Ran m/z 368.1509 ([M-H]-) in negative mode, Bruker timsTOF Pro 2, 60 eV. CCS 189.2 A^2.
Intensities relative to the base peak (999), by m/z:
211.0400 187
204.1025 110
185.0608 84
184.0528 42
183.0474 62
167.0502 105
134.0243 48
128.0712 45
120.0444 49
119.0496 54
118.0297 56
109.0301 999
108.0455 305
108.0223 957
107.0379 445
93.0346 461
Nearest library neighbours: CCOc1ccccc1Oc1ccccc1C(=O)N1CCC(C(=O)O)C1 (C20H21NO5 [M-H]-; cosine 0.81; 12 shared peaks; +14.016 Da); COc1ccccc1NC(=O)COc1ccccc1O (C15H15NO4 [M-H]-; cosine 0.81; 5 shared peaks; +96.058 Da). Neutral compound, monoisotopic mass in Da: 369.1576. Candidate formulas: C21H23NO5 (+1.5 ppm), C14H20FN7O4 (+5.7 ppm), C14H28NO8P (+7.9 ppm); 66 CHNOPSFCl formulas within 10 ppm. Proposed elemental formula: C21H23NO5. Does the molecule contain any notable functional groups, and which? carboxylic acid, amide, benzene ring, piperidine. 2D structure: CCOc1ccccc1Oc1ccccc1C(=O)N1CCC(C(=O)O)CC1. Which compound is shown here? 1-[2-(2-ethoxyphenoxy)benzoyl]piperidine-4-carboxylic acid.
